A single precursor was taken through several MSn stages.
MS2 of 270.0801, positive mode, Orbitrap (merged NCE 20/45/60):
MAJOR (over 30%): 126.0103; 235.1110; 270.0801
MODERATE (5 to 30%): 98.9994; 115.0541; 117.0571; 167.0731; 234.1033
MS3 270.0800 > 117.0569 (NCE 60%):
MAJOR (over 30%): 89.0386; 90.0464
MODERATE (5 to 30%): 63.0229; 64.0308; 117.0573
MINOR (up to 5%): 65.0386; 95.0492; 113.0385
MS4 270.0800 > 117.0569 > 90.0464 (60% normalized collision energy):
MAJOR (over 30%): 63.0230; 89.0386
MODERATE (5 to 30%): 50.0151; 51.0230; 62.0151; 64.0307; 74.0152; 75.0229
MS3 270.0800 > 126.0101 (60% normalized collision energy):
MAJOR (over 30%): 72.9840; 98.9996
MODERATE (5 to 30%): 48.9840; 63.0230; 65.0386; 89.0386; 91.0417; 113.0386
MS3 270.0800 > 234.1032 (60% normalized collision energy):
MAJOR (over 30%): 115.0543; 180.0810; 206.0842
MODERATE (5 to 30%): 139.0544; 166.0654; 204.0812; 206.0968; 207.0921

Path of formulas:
C15H13ClN3+ -(C9H8N2)-> C6H5ClN+
C15H13ClN3+ -(ClH)-> C15H12N3+
Which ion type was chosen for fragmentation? [M+H]+
Formula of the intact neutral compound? C15H12ClN3
Structure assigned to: GKI-1
Elucidated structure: Clc1ccc(Nc2cccc(-c3cn[nH]c3)c2)cc1
